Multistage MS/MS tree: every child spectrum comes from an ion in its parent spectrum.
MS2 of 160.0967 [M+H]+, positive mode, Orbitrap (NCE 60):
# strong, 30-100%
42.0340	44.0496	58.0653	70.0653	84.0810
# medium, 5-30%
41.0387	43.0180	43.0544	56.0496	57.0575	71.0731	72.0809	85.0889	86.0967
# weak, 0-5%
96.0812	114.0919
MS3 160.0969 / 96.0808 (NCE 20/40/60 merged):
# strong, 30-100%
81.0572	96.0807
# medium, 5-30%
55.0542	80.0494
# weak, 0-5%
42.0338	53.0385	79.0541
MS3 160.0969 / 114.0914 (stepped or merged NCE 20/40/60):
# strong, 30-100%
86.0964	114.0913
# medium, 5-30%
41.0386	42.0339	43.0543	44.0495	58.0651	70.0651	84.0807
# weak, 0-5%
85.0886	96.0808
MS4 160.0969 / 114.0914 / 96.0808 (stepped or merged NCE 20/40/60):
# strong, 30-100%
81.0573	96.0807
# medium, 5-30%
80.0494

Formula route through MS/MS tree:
C7H14NO3+, minus CH4O3 gives C6H10N+
C7H14NO3+, minus CH2O2 gives C6H12NO+, minus H2O gives C6H10N+
What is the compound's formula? C7H13NO3
Putative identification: (2R,6R)-4,6-Dimethylmorpholine-2-carboxylic acid
Structure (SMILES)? CC1CN(C)CC(C(=O)O)O1
